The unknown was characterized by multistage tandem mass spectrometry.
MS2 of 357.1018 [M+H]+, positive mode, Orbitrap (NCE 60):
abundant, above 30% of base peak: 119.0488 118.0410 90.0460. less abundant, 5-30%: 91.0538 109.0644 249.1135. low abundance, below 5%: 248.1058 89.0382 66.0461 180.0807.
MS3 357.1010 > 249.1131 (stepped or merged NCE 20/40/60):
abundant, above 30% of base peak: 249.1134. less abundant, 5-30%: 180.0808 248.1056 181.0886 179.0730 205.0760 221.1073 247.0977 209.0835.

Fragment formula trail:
C17H17N4O3S+ -(C2H4O3S)-> C15H13N4+
FORMULA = C17H16N4O3S
SMILES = CS(=O)(=O)Cc1ccc(C(=O)Nc2cccc(-c3ncn[nH]3)c2)cc1
